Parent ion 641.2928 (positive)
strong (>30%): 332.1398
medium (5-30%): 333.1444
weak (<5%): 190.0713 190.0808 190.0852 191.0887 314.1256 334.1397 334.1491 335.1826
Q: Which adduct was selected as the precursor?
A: [2M+Na]+
Q: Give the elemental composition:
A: C15H23N3O2S
Q: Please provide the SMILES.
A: CC(C)c1cnc(NC(=O)C(C(C)C)N2CCCC2=O)s1
Q: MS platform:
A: Bruker timsTOF Pro 2
Q: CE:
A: 20/40/60 eV combined
Q: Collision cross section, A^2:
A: 248.9
